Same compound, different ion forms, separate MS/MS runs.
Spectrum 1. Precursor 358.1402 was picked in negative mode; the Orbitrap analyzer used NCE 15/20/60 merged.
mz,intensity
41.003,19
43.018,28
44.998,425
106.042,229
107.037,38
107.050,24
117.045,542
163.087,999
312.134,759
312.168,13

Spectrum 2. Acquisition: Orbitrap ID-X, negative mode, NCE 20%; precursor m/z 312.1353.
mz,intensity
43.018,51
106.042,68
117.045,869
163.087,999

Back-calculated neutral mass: 313.1420 from 358.1402 as [M+HCOO]-; 313.1426 from 312.1353 as [M-H]-.
FORMULA	C17H19N3O3
FRAGMENTS	from the [M-H]- precursor, 117.045 C7H5N2-, 43.018 C2H3O-
SMILES	CCOc1ccccc1C=NNC(=O)Nc1ccc(OC)cc1
NAME	(2E)-2-(2-ethoxybenzylidene)-N-(4-methoxyphenyl)hydrazinecarboxamide
